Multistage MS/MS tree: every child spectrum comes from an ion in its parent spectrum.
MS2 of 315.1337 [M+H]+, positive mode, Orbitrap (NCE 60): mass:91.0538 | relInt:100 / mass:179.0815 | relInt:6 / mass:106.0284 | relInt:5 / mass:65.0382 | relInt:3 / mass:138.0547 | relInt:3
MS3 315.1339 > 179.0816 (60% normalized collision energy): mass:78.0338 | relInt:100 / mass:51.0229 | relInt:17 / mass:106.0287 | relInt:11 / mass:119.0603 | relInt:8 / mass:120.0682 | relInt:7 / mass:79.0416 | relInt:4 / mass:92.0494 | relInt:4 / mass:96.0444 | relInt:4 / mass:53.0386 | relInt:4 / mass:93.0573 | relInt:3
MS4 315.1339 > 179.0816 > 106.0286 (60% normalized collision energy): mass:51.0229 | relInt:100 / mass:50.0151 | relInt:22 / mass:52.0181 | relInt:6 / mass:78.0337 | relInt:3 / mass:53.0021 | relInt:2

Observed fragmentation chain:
C17H19N2O4+ -(C8H8O2)-> C9H11N2O2+
1. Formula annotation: C17H18N2O4
2. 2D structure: c1(C)ncc(C=C(CC(=O)O)C(=O)OC)n1Cc1ccccc1
